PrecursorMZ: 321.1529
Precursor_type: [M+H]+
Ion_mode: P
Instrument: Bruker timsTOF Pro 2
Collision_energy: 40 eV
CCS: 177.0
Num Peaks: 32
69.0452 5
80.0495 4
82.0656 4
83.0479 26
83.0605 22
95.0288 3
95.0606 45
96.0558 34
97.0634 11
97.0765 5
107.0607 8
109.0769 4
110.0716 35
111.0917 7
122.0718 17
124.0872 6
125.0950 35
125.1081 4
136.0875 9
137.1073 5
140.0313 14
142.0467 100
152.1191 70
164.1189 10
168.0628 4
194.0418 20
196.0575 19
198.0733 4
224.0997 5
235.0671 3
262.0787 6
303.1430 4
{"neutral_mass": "320.1449", "formula": "C16H18F2N4O", "rdbe": "9", "smiles": "CCCn1cc(NC2CCN(c3c(F)cccc3F)C2=O)cn1"}
